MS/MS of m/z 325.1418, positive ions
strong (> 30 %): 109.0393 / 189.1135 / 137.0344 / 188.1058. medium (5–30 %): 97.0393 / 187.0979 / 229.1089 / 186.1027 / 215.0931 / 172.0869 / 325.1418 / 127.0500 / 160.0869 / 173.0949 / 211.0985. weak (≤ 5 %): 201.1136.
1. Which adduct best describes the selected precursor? [M+H]+
2. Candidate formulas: C13H17FN6O3 (-0.3 ppm), C13H22F6S (-0.4 ppm), C11H19F3N6S (+0.4 ppm), C8H18ClFN10O (+2.4 ppm), C16H16N6O2 (+3.2 ppm); 27 CHNOPSFCl formulas within 5 ppm
3. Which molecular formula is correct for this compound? C16H16N6O2
4. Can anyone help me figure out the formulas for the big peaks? 229.1089 C12H13N4O+; 215.0931 C11H11N4O+; 189.1135 C10H13N4+; 187.0979 C10H11N4+; 172.0869 C10H10N3+; 137.0344 C6H5N2O2+; 109.0393 C5H5N2O+; 97.0393 C4H5N2O+
5. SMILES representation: Cn1cc(-c2cc(CNC(=O)Cn3ncccc3=O)ccn2)cn1
6. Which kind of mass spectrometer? Orbitrap ID-X
7. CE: 45% (normalized)
